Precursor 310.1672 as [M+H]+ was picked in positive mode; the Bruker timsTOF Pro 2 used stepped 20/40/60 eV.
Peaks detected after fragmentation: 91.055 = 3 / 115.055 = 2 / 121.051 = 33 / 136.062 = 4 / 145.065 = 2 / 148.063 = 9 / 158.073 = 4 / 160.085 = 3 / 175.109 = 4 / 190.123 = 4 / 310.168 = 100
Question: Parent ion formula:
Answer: C17H20N5O+
Question: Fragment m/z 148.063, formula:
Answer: C6H6N5+
Question: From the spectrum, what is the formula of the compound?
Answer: C17H19N5O
Question: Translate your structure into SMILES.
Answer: COc1cccc(C2CC(C)CN2c2ccc3nncn3n2)c1
